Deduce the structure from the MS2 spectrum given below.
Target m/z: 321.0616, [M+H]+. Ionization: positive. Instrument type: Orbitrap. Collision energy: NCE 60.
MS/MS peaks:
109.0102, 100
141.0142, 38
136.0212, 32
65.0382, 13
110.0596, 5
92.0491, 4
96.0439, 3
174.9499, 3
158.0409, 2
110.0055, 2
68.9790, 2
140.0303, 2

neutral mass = 320.0543
fragments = 141.0142 C7H3F2O+
formula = C14H10F2N4OS
rdbe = 11
groups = amide; benzene ring; thiophene; aryl fluoride
smiles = O=C(NCc1cn(-c2ccsc2)nn1)c1c(F)cccc1F
